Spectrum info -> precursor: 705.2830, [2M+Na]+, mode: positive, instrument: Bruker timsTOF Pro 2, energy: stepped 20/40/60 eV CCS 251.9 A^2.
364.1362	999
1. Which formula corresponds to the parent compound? C15H18F3N5O
